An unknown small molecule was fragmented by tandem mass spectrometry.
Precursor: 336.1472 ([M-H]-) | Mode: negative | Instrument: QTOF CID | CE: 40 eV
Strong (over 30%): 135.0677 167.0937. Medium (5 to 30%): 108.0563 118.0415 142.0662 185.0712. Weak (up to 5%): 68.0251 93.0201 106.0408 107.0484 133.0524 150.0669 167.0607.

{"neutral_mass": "337.1539", "precursor_ion": "C18H18N5O2-", "fragments": "167.0937 C7H11N4O-, 135.0677 C6H7N4-, 108.0563 C5H6N3-", "formula": "C18H19N5O2", "rdbe": "12", "groups": "amide; methoxy; benzene ring; pyrrolidine", "smiles": "COC1CC(c2ncn[nH]2)N(C(=O)c2ccc(-c3ccccc3)[nH]2)C1"}
